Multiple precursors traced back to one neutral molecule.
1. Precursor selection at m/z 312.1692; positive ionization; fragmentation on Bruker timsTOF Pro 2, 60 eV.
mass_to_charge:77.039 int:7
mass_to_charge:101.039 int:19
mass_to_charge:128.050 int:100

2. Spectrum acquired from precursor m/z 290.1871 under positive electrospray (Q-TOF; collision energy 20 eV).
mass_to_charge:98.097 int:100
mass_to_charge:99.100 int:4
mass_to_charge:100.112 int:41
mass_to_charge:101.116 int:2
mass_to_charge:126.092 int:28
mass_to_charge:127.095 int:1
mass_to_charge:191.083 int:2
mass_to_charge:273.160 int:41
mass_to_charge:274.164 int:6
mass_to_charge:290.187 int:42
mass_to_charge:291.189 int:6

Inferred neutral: 289.1800 from 312.1692 as [M+Na]+; 289.1798 from 290.1871 as [M+H]+
FORMULA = C16H23N3O2
FRAGMENTS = from the [M+Na]+ precursor, 128.050 C9H6N+, 101.039 C8H5+, 77.039 C6H5+
SMILES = CC1CCN(C(=O)NCCc2cccc(C(N)=O)c2)CC1
NAME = N-[2-(3-carbamoylphenyl)ethyl]-4-methylpiperidine-1-carboxamide
